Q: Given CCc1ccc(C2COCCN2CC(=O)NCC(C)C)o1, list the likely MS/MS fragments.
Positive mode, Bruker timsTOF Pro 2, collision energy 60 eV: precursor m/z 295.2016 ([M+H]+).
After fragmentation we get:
idx | mz | Abund | ion
---: | ---: | ---: | ---:
1 | 72.045 | 30 | C3H6NO+
2 | 77.039 | 31 | C6H5+
3 | 94.042 | 30 | C6H6O+
4 | 98.061 | 100 | C5H8NO+
5 | 108.058 | 27 | C7H8O+
6 | 109.066 | 90 | C7H9O+
7 | 117.058 | 50 | C8H7N+
8 | 166.086 | 43 | C9H12NO2+
CCS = 172.4
